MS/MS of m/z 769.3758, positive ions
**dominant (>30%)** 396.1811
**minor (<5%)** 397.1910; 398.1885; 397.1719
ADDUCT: [2M+Na]+
NEUTRAL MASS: 373.1914
FORMULA: C19H24FN5O2
INSTRUMENT: Bruker timsTOF Pro 2
COLLISION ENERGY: 20/40/60 eV combined
CCS: 279.9
